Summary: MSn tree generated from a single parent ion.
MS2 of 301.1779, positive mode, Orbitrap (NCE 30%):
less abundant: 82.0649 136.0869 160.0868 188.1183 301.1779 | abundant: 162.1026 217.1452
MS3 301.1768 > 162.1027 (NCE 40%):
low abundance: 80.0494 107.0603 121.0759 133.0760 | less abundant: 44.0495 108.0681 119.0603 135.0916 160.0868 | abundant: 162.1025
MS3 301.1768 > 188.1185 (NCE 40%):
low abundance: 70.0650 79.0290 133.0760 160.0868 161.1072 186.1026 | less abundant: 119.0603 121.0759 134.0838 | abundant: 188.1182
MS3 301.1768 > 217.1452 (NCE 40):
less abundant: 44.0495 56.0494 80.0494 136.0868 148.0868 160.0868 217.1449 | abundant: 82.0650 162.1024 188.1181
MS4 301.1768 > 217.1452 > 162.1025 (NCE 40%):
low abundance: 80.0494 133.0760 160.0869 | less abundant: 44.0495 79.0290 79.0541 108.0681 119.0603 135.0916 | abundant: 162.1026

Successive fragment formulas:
C15H21N6O+ -(C6H9N3O)-> C9H12N3+
C15H21N6O+ -(C4H7N3O)-> C11H14N3+
C15H21N6O+ -(C3H4N2O)-> C12H17N4+ -(C3H5N)-> C9H12N3+
ADDUCT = [M+H]+
FORMULA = C15H20N6O
SMILES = Cc1nc(CN2CCN(c3ccc(C4CC4)nn3)CC2)no1
